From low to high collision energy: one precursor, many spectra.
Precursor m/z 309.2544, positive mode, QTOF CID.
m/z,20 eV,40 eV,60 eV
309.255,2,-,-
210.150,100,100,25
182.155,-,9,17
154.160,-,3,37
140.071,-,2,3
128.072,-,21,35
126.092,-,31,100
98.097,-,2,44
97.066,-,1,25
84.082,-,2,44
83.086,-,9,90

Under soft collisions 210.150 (C12H20NO2+) leads; under hard collisions 126.092 (C7H12NO+) leads.
Q: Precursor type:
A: [M+H]+
Q: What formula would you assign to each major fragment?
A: 210.150 C12H20NO2+, 182.155 C11H20NO+, 154.160 C10H20N+, 128.072 C6H10NO2+, 126.092 C7H12NO+, 98.097 C6H12N+, 97.066 C6H9O+, 84.082 C5H10N+
Q: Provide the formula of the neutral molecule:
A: C18H32N2O2
Q: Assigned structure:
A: CC(C(=O)N1CCC(C)(C)C1)C(C)C(=O)N1CCC(C)(C)C1
